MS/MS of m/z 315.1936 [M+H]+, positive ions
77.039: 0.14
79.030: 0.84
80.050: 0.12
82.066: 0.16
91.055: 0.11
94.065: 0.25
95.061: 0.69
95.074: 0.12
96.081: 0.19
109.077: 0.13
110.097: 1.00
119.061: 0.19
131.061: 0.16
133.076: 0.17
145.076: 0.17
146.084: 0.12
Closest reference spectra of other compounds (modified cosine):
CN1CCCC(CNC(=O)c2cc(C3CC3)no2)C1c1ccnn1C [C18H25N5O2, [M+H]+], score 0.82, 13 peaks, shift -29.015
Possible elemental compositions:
C16H22N6O (+2.6 ppm), C10H27ClN6O3 (+9.6 ppm), C17H27FO4 (-9.6 ppm); 23 CHNOPSFCl formulas within 10 ppm
What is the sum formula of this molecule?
C16H22N6O
What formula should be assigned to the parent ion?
C16H23N6O+
Loss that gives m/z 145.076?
C7H14N4O
Key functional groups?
amide, tertiary amine, piperidine, pyrazole
Give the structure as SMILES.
CN1CCCC(CNC(=O)c2cnccn2)C1c1ccnn1C
Which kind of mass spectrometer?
Bruker timsTOF Pro 2
CE:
60 eV
CCS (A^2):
176.6
